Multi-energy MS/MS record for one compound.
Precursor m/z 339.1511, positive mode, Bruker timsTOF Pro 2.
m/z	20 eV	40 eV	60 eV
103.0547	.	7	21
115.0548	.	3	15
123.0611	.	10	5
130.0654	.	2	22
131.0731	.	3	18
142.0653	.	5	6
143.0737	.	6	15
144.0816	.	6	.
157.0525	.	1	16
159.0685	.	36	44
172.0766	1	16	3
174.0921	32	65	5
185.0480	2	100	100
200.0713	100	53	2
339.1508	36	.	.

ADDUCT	[M+H]+
FORMULA	C20H19FN2O2
SMILES	COc1ccccc1-c1c[nH]cc1C(=O)NCCc1cccc(F)c1
